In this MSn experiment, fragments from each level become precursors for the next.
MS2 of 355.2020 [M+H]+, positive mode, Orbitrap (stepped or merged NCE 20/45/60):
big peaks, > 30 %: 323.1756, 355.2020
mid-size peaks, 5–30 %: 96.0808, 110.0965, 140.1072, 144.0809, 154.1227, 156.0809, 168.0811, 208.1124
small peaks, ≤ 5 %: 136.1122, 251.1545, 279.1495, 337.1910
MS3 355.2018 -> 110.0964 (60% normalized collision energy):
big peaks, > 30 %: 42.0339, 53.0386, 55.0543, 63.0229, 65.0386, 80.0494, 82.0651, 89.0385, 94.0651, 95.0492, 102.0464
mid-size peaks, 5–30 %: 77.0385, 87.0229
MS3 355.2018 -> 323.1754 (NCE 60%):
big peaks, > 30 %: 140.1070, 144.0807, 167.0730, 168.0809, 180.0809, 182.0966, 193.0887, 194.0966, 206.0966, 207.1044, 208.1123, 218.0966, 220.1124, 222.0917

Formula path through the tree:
C21H27N2O3+ -(C14H15NO3)-> C7H12N+
C21H27N2O3+ -(CH4O)-> C20H23N2O2+
FORMULA	C21H26N2O3
NP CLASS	Alkaloids > Tryptophan alkaloids
SMILES	C12N3CCCC1(C(C)O)CC(C(=O)OC)=C1Nc4ccccc4C12CC3
NAME	Minovincinine
REPORTED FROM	Vinca minor, Catharanthus trichophyllus and 3 more
